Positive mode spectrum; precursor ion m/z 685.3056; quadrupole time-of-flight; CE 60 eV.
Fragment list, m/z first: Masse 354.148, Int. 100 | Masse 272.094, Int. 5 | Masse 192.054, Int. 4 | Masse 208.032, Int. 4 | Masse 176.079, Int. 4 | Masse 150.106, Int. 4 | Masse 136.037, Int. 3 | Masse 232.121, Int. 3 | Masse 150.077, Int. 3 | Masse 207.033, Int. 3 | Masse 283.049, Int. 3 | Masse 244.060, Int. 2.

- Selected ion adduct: [2M+Na]+
- Enter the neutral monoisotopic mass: 331.1566
- Provide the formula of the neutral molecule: C14H25N3O4S
- Which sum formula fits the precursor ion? C28H50N6NaO8S2+
- What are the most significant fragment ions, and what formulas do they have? 176.079 C7H11N3NaO+, 136.037 C5H7NNaO2+
- Give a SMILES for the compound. CCCS(=O)(=O)N1CCCC1C(=O)N1CCN(C(=O)CC)C1
